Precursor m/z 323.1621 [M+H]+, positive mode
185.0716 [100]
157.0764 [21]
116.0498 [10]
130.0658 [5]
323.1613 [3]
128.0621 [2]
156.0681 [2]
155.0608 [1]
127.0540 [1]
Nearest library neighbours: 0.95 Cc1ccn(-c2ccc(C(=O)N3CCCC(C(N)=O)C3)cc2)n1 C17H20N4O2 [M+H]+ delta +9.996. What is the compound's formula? C17H18N6O. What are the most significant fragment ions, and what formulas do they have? 185.0716 C11H9N2O+, 157.0764 C10H9N2+, 130.0658 C9H8N+, 116.0498 C8H6N+. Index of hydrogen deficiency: 12. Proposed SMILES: Cc1ccn(-c2ccc(C(=O)N3CCn4c(C)nnc4C3)cc2)n1. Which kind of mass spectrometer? Bruker timsTOF Pro 2. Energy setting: 40 eV. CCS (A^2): 186.0.
